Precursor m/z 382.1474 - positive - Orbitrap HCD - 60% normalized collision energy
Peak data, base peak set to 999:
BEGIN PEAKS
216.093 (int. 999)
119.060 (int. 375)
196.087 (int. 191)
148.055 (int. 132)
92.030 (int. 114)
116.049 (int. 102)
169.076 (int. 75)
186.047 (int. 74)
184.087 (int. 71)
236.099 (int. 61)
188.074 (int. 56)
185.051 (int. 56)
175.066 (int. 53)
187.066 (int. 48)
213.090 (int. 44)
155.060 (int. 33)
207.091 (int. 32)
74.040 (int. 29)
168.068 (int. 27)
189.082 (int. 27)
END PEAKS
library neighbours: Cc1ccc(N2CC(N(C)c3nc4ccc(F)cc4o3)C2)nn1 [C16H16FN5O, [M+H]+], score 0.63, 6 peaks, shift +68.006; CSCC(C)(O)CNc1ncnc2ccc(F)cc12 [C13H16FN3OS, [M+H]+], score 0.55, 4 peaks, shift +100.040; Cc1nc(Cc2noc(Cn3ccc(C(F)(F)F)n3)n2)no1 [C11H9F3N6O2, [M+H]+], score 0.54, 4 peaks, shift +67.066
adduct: [M+H]+
candidate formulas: C20H17F2N5O (0.0 ppm), C22H21ClFN3 (-1.8 ppm), C10H23F4N7S2 (+2.3 ppm), C23H16FN5 (+3.0 ppm), C19H22ClF2N3O (-4.8 ppm); 50 CHNOPSFCl formulas within 5 ppm
formula: C20H17F2N5O
fragments: 236.099 C12H12F2N3+, 216.093 C12H11FN3+, 213.090 C12H11N3O+, 196.087 C12H10N3+, 186.047 C7H6F2N3O+, 184.087 C11H10N3+, 119.060 C7H7N2+, 116.049 C8H6N+
smiles: Cn1ncc(NC(=O)C(c2ccccc2)n2cnc3ccccc32)c1C(F)F
